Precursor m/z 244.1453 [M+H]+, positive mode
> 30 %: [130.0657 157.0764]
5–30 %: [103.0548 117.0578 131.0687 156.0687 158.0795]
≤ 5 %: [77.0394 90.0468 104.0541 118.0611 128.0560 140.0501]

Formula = C14H17N3O
Smiles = c1ccc(-n2cccn2)c(CNC2CCOC2)c1
Instrument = Bruker timsTOF Pro 2
Collision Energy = 40 eV
